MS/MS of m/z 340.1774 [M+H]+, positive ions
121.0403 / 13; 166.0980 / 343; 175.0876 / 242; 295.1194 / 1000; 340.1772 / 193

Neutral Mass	339.1695
Candidate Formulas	C15H22FN5O3 (-1.6 ppm), C18H21N5O2 (+1.8 ppm), C15H25ClF3N3 (+3.6 ppm), C15H25N5O2S (-8.2 ppm); 33 CHNOPSFCl formulas within 10 ppm
Formula	C18H21N5O2
Fragments	295.1194 C16H15N4O2+, 175.0876 C10H11N2O+, 166.0980 C8H12N3O+
Neutral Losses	C2H7N (dimethylamine or ethylamine) to 295.1194
Rdbe	11
Smiles	CN(C)C(=O)c1ccc(NC2CC(=O)N(C)C2c2cccnc2)nc1
Instrument	Bruker timsTOF Pro 2
Collision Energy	20 eV
Ccs	176.7
